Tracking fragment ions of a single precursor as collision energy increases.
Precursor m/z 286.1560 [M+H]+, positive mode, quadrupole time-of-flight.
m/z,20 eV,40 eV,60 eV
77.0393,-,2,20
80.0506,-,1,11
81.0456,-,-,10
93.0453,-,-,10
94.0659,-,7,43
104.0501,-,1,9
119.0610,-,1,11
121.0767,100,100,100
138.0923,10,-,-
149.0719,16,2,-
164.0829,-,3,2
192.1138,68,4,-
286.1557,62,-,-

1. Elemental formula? C16H19N3O2
2. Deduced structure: O=C(NCCOc1ccccc1)C1CCCc2[nH]ncc21
